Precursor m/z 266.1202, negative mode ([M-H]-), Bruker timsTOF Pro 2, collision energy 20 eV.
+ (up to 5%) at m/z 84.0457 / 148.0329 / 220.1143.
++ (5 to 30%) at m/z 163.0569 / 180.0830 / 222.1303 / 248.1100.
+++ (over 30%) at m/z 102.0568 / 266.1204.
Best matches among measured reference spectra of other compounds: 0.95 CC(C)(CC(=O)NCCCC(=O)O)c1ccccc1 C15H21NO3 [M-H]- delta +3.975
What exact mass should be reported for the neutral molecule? 267.1271
Candidate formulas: C7H18FN7OS (-1.1 ppm), C14H18FNO3 (+1.5 ppm), C11H23Cl2N3 (+2.1 ppm), C8H19FN5O2P (+5.4 ppm), C9H21N3O4S (+8.2 ppm); 16 CHNOPSFCl formulas within 10 ppm
Proposed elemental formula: C14H18FNO3
Report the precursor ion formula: C14H17FNO3-
functional_groups: carboxylic acid; amide; benzene ring; aryl fluoride
Annotated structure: CC(CC(=O)NCCCC(=O)O)c1ccc(F)cc1
